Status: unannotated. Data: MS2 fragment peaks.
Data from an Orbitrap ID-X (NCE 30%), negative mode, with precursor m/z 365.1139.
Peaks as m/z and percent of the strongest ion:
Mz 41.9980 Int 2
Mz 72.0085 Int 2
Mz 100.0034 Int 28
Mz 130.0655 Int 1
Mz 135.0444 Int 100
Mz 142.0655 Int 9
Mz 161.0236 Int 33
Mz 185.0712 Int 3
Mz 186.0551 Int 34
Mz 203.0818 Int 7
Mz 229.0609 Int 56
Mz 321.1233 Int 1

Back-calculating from [M-H]-, 365.1139 + 1.0073 yields a neutral mass of 366.1212 Da.
For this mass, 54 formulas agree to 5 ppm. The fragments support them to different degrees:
C18H20F2N2O2S -0.5 ppm, 100%
C20H18N2O5 -1.1 ppm, 100%
C13H18N8O3S -3.0 ppm, 100%
Candidate C20H18N2O5 preferred (-1.1 ppm, RDBE 13); candidates such as C13H18N8O3S achieve the same coverage only with more heteroatom kinds.
Assigned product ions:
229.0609 C12H9N2O3-, loss of C8H8O2
186.0551 C11H8NO2-, loss of C9H9NO3
161.0236 C9H5O3-, loss of C11H12N2O2
135.0444 C8H7O2-, loss of C12H10N2O3
100.0034 C3H2NO3-, loss of C17H15NO2
Pieces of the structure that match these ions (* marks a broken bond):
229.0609 *C(=O)NC(Cc1c[nH]c2ccccc12)C(=O)O
186.0551 *C(Cc1c[nH]c2ccccc12)C(=O)O
161.0236 *C(=O)C=Cc1ccc(O)c(O)c1
135.0444 *C=Cc1ccc(O)c(O)c1
Identification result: N-Caffeoyltryptophan (C20H18N2O5) with SMILES c1(C=CC(=O)NC(Cc2c[nH]c3ccccc23)C(=O)O)ccc(O)c(O)c1.
How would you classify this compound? Carboxylic acids and derivatives
Which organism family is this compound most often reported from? Rubiaceae
